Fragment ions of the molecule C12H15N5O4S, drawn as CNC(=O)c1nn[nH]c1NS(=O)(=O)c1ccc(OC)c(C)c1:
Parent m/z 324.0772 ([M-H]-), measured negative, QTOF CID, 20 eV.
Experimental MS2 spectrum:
- +++ [30-100%]: 185.028 [C8H9O3S-] 324.077 [C12H14N5O4S-]
- ++ [5-30%]: 123.032 [C4H3N4O-] 188.070 203.093 267.055 [C10H11N4O3S-]
- + [0-5%]: 170.004 200.038 [C8H10NO3S-]
